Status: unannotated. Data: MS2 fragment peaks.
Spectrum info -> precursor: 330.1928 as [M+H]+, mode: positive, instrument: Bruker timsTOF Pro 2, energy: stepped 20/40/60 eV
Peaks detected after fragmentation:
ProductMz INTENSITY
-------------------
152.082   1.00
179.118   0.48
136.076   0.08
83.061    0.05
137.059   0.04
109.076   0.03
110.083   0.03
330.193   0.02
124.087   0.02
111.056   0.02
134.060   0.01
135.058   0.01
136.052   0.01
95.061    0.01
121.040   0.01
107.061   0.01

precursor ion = C17H24N5O2+
formula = C17H23N5O2
groups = phenol, aniline nitrogen, urea, benzene ring, piperazine, pyrazole
smiles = Cc1nn(C)c(C)c1NC(=O)N1CCN(c2cccc(O)c2)CC1
